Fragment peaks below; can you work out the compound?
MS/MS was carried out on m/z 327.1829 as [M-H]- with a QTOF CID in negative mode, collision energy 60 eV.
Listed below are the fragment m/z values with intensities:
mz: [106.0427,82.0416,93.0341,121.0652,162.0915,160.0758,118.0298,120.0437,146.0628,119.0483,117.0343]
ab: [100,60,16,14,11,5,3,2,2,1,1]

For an [M-H]- ion, the uncharged species has mass 327.1829 + 1.0073 = 328.1902 Da.
Mass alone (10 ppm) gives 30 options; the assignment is C18H24N4O2, error +0.8 ppm, RDBE 9.
Product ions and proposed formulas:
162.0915 C10H12NO-, loss of C8H11N3O
160.0758 C10H10NO-, loss of C8H13N3O
121.0652 C8H9O-, loss of C10H14N4O
118.0298 C7H4NO-, loss of C11H19N3O
93.0341 C6H5O-, loss of C12H18N4O
82.0416 C3H4N3-, loss of C15H19NO2
Interpreted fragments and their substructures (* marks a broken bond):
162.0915 *N1Cc2ccccc2OCC1C
160.0758 *N1Cc2ccccc2OCC1C
121.0652 *COc1ccccc1C*
93.0341 *Oc1ccccc1*
We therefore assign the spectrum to CC1COc2ccccc2CN1C(=O)Nc1ccnn1C(C)(C)C, a compound of formula C18H24N4O2.
No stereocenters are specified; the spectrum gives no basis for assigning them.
